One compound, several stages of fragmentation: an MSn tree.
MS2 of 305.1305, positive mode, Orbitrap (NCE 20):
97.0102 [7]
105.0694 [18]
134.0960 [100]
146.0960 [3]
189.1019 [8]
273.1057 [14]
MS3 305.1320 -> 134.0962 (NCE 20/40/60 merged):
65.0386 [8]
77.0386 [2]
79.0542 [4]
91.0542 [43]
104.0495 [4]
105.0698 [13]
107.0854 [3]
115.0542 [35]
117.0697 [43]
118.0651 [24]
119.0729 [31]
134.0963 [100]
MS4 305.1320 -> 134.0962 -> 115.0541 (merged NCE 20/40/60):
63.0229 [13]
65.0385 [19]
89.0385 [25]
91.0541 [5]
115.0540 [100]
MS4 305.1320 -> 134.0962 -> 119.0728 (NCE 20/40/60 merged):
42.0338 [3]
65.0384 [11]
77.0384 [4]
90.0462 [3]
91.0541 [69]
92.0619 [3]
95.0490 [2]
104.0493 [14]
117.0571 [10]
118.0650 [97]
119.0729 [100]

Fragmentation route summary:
C16H21N2O2S+ -(C7H9NO2S)-> C9H12N+ -(H5N)-> C9H7+
C16H21N2O2S+ -(C7H9NO2S)-> C9H12N+ -(CH3)-> C8H9N+
1. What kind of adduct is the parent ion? [M+H]+
2. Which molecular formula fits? C16H20N2O2S
3. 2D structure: COC(CNC(=O)NCc1cccs1)c1ccccc1C
